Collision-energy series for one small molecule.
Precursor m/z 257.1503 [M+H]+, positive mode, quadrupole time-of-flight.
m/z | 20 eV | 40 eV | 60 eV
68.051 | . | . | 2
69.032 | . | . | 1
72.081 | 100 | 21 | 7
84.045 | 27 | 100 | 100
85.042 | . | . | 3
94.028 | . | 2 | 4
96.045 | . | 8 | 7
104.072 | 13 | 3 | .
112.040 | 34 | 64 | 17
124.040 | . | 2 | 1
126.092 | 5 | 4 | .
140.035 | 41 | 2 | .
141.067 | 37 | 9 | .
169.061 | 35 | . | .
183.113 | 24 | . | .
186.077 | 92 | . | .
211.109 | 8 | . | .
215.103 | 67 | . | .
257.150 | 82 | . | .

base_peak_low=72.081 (C4H10N+); base_peak_high=84.045 (C4H6NO+)
FRAGMENTS	215.103 C9H15N2O4+, 186.077 C8H12NO4+, 183.113 C9H15N2O2+, 169.061 C7H9N2O3+, 141.067 C6H9N2O2+, 140.035 C6H6NO3+, 112.040 C5H6NO2+, 104.072 C4H10NO2+
FORMULA	C12H20N2O4
SMILES	CCOC(=O)CNC(=O)C1CC(=O)N(C(C)C)C1
